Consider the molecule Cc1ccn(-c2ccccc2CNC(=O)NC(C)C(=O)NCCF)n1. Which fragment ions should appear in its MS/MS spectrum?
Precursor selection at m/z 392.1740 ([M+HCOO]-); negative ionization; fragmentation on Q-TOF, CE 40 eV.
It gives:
<pre>
296.1493 ... 0.09 C16H18N5O-
283.1560 ... 0.02
283.1202 ... 0.38 C15H15N4O2-
159.0581 ... 0.03 C6H8FN2O2-
139.0514 ... 0.06 C6H7N2O2-
133.0783 ... 1.00 C5H10FN2O-
130.0660 ... 0.06
116.0504 ... 0.06 C8H6N-
113.0711 ... 0.43 C5H9N2O-
81.0449 ... 0.02 C4H5N2-
</pre>
Ion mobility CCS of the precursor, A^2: 195.1
